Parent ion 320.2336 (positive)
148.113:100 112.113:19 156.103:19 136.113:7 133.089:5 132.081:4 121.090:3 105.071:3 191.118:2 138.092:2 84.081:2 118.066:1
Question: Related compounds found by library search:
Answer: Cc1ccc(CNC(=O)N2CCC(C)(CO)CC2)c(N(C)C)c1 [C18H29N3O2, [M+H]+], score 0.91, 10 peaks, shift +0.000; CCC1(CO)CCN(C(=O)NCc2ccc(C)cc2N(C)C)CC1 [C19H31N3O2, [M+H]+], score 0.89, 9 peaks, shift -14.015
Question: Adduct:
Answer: [M+H]+
Question: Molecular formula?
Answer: C18H29N3O2
Question: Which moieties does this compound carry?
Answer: alcohol, aniline nitrogen, urea, benzene ring, pyrrolidine
Question: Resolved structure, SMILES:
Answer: Cc1ccc(CNC(=O)N2CCCC2C(C)(C)O)c(N(C)C)c1
Question: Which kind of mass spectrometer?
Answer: Bruker timsTOF Pro 2
Question: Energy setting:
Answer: 40 eV
Question: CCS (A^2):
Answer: 180.6
